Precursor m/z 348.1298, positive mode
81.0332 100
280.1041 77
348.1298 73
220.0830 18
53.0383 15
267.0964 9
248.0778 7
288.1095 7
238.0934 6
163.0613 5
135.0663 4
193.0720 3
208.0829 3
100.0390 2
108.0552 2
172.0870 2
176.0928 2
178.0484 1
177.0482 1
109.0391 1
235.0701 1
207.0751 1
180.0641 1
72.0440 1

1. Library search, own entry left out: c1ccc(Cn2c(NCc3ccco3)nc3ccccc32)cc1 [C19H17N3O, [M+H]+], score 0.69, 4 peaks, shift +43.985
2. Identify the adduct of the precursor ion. [M+H]+
3. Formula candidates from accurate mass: C15H25NO4S2 (+0.1 ppm), C18H22ClN3S (+0.7 ppm), C15H17N5O5 (-1.3 ppm), C14H23FN3O2PS (-2.1 ppm), C10H17F4N5O4 (+2.5 ppm); 32 CHNOPSFCl formulas within 5 ppm
4. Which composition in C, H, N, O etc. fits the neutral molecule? C15H17N5O5
5. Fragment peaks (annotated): 280.1041 C11H14N5O4+; 220.0830 C9H10N5O2+; 81.0332 C5H5O+
6. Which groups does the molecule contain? ester; methoxy; furan; imidazole; pyrimidine
7. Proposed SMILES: C(C(=O)OC)n1c(NCc2ccco2)nc2c1c(=O)n(C)c(=O)n2C
8. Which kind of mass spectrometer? Orbitrap ID-X
9. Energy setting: stepped or merged NCE 15/20/30/60
